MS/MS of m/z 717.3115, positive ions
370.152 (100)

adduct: [2M+Na]+
neutral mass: 347.1621
formula: C16H21F4N3O
instrument: Bruker timsTOF Pro 2
collision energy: 20/40/60 eV combined
ccs: 250.1
